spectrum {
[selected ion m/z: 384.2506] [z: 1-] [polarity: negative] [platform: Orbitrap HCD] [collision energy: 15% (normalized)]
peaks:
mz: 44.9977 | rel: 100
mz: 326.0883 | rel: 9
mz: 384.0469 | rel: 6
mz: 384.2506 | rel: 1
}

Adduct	[M+HCOO]-
Formula	C18H33N3O3
Groups	alcohol, tertiary amine, urea, piperazine
Smiles	C1CC2(C1)CC(CNC(=O)N1CC(C)N(CCO)C(C)C1)CCO2
